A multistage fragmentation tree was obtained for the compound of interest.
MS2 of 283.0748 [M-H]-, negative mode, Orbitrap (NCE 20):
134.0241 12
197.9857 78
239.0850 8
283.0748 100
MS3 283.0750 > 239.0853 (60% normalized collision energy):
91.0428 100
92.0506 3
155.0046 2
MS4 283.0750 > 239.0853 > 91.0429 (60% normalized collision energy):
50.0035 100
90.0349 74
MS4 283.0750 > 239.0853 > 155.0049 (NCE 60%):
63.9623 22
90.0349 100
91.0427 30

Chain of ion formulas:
C12H15N2O4S- -(CO2)-> C11H15N2O2S- -(C5H10NO2S)-> C6H5N-
C12H15N2O4S- -(CO2)-> C11H15N2O2S- -(C5H10N)-> C6H5NO2S-
Q: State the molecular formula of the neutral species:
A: C12H16N2O4S
Q: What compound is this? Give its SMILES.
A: O=C(O)c1ccccc1NS(=O)(=O)N1CCCCC1
